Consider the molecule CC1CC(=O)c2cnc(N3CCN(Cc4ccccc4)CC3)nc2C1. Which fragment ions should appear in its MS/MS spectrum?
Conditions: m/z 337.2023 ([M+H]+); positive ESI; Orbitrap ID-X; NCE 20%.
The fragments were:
mz,intensity,formula
91.054,86,C7H7+
149.059,26,
158.096,46,C11H12N+
204.113,286,C11H14N3O+
245.140,48,C13H17N4O+
337.202,999,C20H25N4O+
